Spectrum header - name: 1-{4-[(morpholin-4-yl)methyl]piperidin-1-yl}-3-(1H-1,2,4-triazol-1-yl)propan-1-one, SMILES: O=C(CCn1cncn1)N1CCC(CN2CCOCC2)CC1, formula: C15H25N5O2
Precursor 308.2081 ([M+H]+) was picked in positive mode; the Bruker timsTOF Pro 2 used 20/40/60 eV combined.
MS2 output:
HIGH, >30%: [98.0969	100.0761	239.1761	308.2086]
MID, 5-30%: [122.0968	124.0512	152.1078	168.1390]
LOW, <5%: [70.0404	79.0548	96.0812	124.1122	211.1442]
